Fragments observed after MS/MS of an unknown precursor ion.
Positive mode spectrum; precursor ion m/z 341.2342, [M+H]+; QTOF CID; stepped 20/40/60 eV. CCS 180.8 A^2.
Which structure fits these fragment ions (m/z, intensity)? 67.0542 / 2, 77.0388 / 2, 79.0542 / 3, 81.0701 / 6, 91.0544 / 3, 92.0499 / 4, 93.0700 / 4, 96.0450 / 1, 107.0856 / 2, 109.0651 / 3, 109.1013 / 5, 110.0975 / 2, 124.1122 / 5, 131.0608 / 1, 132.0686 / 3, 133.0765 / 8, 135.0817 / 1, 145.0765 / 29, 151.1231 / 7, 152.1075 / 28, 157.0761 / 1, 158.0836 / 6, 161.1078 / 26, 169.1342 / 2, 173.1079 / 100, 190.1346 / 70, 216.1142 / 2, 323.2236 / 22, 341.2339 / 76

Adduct [M+H]+ -> M = 341.2342 - 1.0073 = 340.2269 Da
There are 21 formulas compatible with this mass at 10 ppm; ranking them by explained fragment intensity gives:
C20H28N4O +1.8 ppm, 99%
C13H25FN10 +6.3 ppm, 82%
C10H26F2N10O +3.0 ppm, 62%
C17H29FN4O2 -1.6 ppm, 60%
C18H33N2O2P -3.1 ppm, 60%
The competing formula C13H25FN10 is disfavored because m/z 323.2236, explained by C20H28N4O as C20H27N4+, is not a subformula ion of it.
Fragment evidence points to C20H28N4O; deviation +1.8 ppm, 9 rings plus double bonds.
Fragment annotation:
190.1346 C11H16N3+, loss of C9H13NO
173.1079 C11H13N2+, loss of C9H16N2O
161.1078 C10H13N2+, loss of C10H16N2O
152.1075 C9H14NO+, loss of C11H15N3
145.0765 C9H9N2+, loss of C11H20N2O
Product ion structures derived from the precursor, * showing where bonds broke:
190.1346 *NCCc1nc2ccccc2n1CC
173.1079 *CCc1nc2ccccc2n1CC
161.1078 *Cc1nc2ccccc2n1CC
152.1075 *C(=O)CC1CC2CCC(C1)N2
Spectrum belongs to 2-{8-azabicyclo[3.2.1]octan-3-yl}-N-[2-(1-ethyl-1H-1,3-benzodiazol-2-yl)ethyl]acetamide (C20H28N4O); structure given as C1C(CC(=O)NCCc2nc3ccccc3n2CC)CC2CCC1N2.
